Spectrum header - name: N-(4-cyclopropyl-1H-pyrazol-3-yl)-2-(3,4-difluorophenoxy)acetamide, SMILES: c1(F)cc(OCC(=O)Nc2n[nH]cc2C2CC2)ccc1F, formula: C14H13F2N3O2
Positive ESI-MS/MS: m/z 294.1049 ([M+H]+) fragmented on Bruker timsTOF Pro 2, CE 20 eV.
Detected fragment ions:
large, over 30%	164.082 / 294.105 [C14H14F2N3O2+]
medium, 5 to 30%	107.061 [C6H7N2+] / 122.072 [C6H8N3+] / 123.079 / 124.087 [C6H10N3+] / 136.087 [C7H10N3+] / 138.079 / 143.031 [C7H5F2O+] / 146.072 [C8H8N3+] / 147.079 / 150.067 [C7H8N3O+] / 276.094 [C14H12F2N3O+]
small, up to 5%	96.056 [C4H6N3+] / 109.076 [C6H9N2+] / 136.051 [C6H6N3O+] / 137.058 / 266.110 [C13H14F2N3O+]
Ion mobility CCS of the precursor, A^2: 168.5
